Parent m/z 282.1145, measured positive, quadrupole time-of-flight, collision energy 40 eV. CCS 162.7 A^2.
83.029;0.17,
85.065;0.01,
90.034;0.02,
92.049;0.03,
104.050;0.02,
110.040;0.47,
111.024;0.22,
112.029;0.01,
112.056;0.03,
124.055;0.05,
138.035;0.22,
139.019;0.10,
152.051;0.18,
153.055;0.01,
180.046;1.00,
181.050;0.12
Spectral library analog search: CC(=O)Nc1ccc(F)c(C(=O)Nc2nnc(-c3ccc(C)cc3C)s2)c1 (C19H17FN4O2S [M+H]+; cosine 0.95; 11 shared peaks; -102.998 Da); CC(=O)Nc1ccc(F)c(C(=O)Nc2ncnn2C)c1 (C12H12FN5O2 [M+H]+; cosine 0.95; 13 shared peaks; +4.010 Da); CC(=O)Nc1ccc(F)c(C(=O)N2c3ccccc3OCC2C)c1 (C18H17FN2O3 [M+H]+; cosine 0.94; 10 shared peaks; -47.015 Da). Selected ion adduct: [M+H]+. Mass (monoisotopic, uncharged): 281.1063. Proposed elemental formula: C14H16FNO4. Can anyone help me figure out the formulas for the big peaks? 180.046 C9H7FNO2+; 152.051 C8H7FNO+; 139.019 C7H4FO2+; 138.035 C7H5FNO+; 124.055 C7H7FN+; 111.024 C6H4FO+; 110.040 C6H5FN+; 92.049 C6H6N+. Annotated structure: CC(=O)Nc1ccc(F)c(C(=O)OCC2(C)COC2)c1.
